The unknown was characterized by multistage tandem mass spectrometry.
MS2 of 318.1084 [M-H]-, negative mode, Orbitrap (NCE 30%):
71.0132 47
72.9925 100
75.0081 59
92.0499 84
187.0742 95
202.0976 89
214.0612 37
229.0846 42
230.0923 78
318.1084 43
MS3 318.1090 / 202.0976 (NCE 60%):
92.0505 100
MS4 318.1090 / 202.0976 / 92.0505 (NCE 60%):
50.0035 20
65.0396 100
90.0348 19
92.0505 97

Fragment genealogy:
C15H16N3O5-, minus C4H4O4 gives C11H12N3O-
Formula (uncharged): C15H17N3O5. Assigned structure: Cc1c(NC(=O)COCC(=O)O)c(=O)n(-c2ccccc2)n1C.
